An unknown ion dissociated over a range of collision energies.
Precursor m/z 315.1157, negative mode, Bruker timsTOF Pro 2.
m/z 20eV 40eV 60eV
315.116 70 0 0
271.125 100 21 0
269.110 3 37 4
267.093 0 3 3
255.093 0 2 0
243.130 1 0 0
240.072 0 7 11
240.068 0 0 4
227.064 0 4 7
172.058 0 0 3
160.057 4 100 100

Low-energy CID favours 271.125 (C16H16FN2O-), whereas high-energy CID favours 160.057 (C10H7FN-).
- In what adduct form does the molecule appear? [M-H]-
- MS2 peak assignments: 271.125 C16H16FN2O-; 269.110 C16H14FN2O-; 240.072 C14H9FN2O-; 160.057 C10H7FN-
- Elemental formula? C17H17FN2O3
- Can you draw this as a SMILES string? Cc1nc2cc(F)ccc2cc1C(=O)N1CCCCC1C(=O)O
